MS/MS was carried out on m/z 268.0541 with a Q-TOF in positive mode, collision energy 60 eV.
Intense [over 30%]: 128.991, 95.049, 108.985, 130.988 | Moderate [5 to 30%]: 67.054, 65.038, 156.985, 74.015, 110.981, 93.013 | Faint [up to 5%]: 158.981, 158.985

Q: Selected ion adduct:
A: [M+H-H2O]+
Q: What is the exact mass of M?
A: 285.0568
Q: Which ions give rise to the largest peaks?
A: 128.991 C6H3ClF+; 95.049 C6H7O+; 67.054 C5H7+
Q: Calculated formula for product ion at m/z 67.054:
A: C5H7+
Q: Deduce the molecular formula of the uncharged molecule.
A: C13H13ClFNO3
Q: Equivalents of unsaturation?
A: 7
Q: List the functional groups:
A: carboxylic acid, amide, benzene ring, aryl fluoride, aryl chloride
Q: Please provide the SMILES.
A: O=C(NC1CCCC1C(=O)O)c1ccc(F)c(Cl)c1
